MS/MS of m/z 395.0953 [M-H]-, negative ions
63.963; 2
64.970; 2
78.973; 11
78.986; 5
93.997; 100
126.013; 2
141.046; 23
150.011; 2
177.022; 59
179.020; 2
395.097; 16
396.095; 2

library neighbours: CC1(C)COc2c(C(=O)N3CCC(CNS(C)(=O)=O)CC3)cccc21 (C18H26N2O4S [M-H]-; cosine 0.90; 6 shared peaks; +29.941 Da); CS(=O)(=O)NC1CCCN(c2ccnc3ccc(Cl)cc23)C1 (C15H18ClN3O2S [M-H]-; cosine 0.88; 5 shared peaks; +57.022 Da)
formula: C17H21ClN4O3S
groups: amide; sulfonamide; benzene ring; piperidine; pyrazole; aryl chloride
smiles: CS(=O)(=O)NCC1CCN(C(=O)c2ccn(-c3ccccc3Cl)n2)CC1
instrument: Bruker timsTOF Pro 2
collision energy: 40 eV
ccs: 194.4
